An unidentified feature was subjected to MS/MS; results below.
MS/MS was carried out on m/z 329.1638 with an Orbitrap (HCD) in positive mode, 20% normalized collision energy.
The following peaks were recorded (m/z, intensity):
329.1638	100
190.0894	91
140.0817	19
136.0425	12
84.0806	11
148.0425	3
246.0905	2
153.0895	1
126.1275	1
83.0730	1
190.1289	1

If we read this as [M+H]+, the neutral should be 329.1638 - 1.0073 = 328.1565 Da.
Of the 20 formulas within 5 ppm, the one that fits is C14H24N4O3S (-1.2 ppm, RDBE 5).
Main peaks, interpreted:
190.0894 C8H16NO2S+, loss of C6H9N3O
148.0425 C5H10NO2S+, loss of C9H15N3O
140.0817 C6H10N3O+, loss of C8H15NO2S
136.0425 C4H10NO2S+, loss of C10H15N3O
84.0806 C5H10N+, loss of C9H15N3O3S; tetrahydropyridinium (piperidine type)
Assign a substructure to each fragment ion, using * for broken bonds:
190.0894 *C1CCCN(S(=O)(=O)CCC)C1
140.0817 *Oc1nccnc1N(C)C
84.0806 *C1CCCN(*)C1
The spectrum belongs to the C14H24N4O3S compound CCCS(=O)(=O)N1CCCC(Oc2nccnc2N(C)C)C1.
WARNING: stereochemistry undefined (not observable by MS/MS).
